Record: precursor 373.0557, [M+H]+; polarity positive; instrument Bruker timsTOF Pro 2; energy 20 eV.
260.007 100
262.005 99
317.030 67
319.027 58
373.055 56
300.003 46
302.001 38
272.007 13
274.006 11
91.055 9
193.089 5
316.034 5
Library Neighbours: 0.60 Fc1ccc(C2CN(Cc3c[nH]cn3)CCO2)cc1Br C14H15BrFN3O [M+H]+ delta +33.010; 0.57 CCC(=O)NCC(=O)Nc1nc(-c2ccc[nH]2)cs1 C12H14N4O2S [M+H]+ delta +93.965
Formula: C18H17BrN2O2
Diagnostic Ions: 91.055 = benzyl/tropylium
Rdbe: 11
Smiles: C(C)C(=O)N1CC(=O)Nc2ccc(Br)cc2C1c1ccccc1
Name: 7-bromo-5-phenyl-4-propanoyl-2,3,4,5-tetrahydro-1H-1,4-benzodiazepin-2-one
